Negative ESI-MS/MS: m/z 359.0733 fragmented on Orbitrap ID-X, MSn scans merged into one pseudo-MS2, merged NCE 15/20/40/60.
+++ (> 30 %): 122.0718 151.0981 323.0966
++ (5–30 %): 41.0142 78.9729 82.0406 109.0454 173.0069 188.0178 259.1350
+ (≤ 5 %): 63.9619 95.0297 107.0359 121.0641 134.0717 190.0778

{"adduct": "[M+Cl]-", "neutral_mass": "324.1056", "precursor_ion": "C14H17ClFN4O2S-", "fragments": "323.0966 C14H16FN4O2S-; 151.0981 C7H11N4-; 122.0718 C6H8N3-; 82.0406 C3H4N3-; 78.9729 HNO2S-", "neutral_losses": "ClH (hydrogen chloride) to 323.0966", "formula": "C14H17FN4O2S", "rdbe": "8", "groups": "sulfonamide; benzene ring; pyrrolidine; aryl fluoride", "name": "3-{1-[(3-FLUOROPHENYL)METHANESULFONYL]PYRROLIDIN-2-YL}-5-METHYL-4H-1,2,4-TRIAZOLE", "smiles": "c1(C)nc(C2CCCN2S(=O)(=O)Cc2cccc(F)c2)n[nH]1"}
